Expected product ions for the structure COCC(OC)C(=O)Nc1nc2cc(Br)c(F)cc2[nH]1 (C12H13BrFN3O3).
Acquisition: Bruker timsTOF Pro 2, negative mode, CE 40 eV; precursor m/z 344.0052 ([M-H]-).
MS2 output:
253.938,100 <C8H2BrFN3O->;
227.958,21 <C7H4BrFN3->;
279.953,19 <C10H4BrFN3O->;
175.019,10;
311.979,9 <C11H8BrFN3O2->;
226.950,8;
78.919,8 <Br->;
237.943,5 <C8H2BrFN3->;
225.954,4;
251.959,3 <C9H4BrFN3->;
217.029,2
